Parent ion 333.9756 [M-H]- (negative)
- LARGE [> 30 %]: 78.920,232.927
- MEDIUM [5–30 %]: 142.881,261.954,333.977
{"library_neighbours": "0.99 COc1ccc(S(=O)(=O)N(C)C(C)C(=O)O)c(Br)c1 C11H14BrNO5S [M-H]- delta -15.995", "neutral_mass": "334.9827", "formula": "C11H14BrNO4S", "diagnostic_ions": "78.920 = bromide", "groups": "carboxylic acid, sulfonamide, benzene ring, aryl bromide", "smiles": "Cc1ccc(Br)c(S(=O)(=O)N(C)C(C)C(=O)O)c1", "instrument": "Bruker timsTOF Pro 2", "collision_energy": "stepped 20/40/60 eV", "ccs": "161.9"}
